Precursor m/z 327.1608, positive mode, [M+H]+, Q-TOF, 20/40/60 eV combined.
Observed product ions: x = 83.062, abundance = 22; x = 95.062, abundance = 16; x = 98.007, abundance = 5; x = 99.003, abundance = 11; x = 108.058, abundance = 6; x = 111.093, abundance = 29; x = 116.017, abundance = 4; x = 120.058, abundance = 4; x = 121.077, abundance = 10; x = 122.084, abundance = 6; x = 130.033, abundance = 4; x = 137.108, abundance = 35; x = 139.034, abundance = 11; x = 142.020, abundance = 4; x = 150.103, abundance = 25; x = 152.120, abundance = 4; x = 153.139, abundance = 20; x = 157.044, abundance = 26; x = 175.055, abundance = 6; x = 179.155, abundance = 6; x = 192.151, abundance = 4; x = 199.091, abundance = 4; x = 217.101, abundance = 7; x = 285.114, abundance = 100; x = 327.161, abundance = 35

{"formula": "C13H22N6O2S", "smiles": "CC(C)c1cnc(S(=O)(=O)C(C)c2nnnn2C)n1C(C)C"}
